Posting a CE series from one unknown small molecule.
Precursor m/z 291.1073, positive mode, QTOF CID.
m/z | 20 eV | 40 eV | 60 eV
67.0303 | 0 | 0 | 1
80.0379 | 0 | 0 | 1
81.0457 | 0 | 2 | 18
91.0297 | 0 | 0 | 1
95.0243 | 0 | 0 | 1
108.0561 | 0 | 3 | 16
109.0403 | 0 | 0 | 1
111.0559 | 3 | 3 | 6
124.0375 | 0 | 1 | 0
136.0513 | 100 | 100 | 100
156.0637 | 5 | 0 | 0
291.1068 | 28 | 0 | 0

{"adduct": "[M+H]+", "fragments": "108.0561 C5H6N3+", "formula": "C11H13F3N4O2", "smiles": "c1cc(NC(=O)N2CC(OC)(C(F)(F)F)C2)c(C)nn1", "name": "3-methoxy-N-(3-methylpyridazin-4-yl)-3-(trifluoromethyl)azetidine-1-carboxamide"}
